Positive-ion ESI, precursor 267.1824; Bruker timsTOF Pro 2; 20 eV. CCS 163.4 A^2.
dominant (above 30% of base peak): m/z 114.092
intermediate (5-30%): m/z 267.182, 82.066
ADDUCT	[M+H]+
CANDIDATE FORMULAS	C10H23FN4O3 (-1.1 ppm), C13H22N4O2 (+3.2 ppm), C8H23ClN8 (+6.4 ppm), C10H26N4O2S (-9.5 ppm); 7 CHNOPSFCl formulas within 10 ppm
FORMULA	C13H22N4O2
SMILES	CCc1nn(C)cc1NC(=O)C1CC(OC)CN1C
NAME	(2S,4S)-N-(3-ethyl-1-methyl-1H-pyrazol-4-yl)-4-methoxy-1-methylpyrrolidine-2-carboxamide
